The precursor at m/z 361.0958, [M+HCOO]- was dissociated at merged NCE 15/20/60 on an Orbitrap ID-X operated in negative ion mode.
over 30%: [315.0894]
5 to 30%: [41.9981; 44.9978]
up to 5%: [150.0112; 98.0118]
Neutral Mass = 316.0979
Neutral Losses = CH2O2 (formic acid from the adduct) to 315.0894
Formula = C17H17ClN2O2
Rdbe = 10
Smiles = CC(NC(=O)CNC(=O)c1cccc(Cl)c1)c1ccccc1
